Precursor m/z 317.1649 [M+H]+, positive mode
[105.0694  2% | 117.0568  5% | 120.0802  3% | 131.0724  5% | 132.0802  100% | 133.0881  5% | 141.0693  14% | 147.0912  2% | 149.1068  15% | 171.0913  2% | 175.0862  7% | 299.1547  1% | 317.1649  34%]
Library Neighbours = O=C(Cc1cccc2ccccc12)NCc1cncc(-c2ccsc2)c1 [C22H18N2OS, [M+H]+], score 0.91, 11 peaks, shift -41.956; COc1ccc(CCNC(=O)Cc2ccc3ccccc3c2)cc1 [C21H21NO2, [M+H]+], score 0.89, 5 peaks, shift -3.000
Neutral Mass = 316.1576
Formula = C21H20N2O
Rdbe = 13
Smiles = O=C(Cc1cccc2ccccc12)NCc1ccc(C2CC2)nc1
Instrument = Orbitrap ID-X
Collision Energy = NCE 45%
